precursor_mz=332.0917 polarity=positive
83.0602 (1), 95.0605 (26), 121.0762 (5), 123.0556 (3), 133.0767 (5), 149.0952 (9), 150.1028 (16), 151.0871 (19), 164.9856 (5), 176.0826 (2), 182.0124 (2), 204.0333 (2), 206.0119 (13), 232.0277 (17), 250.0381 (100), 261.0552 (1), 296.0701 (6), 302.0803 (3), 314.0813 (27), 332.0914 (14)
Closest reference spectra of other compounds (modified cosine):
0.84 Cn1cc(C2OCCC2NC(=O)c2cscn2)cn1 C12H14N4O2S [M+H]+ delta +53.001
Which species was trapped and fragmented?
[M+H]+
What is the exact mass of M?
331.0836
Formula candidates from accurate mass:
C7H16Cl2FN9O (+1.6 ppm), C15H14ClN5O2 (+2.5 ppm), C12H20ClF2NO3S (+7.2 ppm), C12H14FN3O7 (+8.6 ppm); 75 CHNOPSFCl formulas within 10 ppm
Assigned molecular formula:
C15H14ClN5O2
Major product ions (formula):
314.0813 C15H13ClN5O+, 250.0381 C11H9ClN3O2+, 232.0277 C11H7ClN3O+, 151.0871 C8H11N2O+, 95.0605 C5H7N2+
Functional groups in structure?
amide; nitrile; pyridine; pyrazole; aryl chloride
Structure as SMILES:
Cn1cc(C2OCCC2NC(=O)c2ncc(C#N)cc2Cl)cn1
Instrument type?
Bruker timsTOF Pro 2
Energy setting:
20 eV
CCS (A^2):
184.3
